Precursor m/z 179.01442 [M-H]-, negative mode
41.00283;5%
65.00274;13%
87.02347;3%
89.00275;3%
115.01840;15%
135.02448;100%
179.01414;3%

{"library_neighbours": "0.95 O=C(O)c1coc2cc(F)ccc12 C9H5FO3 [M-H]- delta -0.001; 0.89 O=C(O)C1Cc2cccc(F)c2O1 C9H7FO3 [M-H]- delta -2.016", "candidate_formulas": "C5H4N6S (-0.7 ppm), C4H6ClFN4O (+1.6 ppm), C12H4O2 (+3.2 ppm), C9H5FO3 (-3.2 ppm); 6 CHNOPSFCl formulas within 5 ppm", "formula": "C9H5FO3", "precursor_ion": "C9H4FO3-", "neutral_losses": "CO2 (carbon dioxide) to 135.02448", "smiles": "O=C(O)c1cc2cccc(F)c2o1", "instrument": "Orbitrap ID-X", "collision_energy": "merged NCE 15/20/60"}
